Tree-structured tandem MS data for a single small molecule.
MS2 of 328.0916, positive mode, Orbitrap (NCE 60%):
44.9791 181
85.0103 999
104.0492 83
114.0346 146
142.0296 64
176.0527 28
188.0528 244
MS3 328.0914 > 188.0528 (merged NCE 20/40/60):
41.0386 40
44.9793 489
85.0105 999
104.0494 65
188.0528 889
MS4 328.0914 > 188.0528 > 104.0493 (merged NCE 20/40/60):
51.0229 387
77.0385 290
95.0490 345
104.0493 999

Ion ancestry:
C17H15FN3OS+ -(C6H5FN2O)-> C11H10NS+
Question: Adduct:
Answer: [M+H]+
Question: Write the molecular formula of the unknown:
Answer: C17H14FN3OS
Question: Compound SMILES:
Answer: O=C(NCCc1csc(-c2ccccc2)n1)c1ccc(F)cn1
